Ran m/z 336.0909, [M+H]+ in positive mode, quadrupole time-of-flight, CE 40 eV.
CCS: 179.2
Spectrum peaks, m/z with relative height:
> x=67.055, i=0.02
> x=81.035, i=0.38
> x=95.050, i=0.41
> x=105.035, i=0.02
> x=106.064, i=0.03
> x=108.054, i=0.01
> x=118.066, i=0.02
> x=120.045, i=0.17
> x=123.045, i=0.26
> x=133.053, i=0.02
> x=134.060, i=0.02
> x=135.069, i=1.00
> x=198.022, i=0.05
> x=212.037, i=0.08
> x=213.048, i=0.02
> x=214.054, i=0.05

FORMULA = C16H17NO5S
GROUPS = amide, sulfone, benzene ring, furan
SMILES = CS(=O)(=O)c1ccc2c(c1)N(C(=O)CCc1ccoc1)CCO2
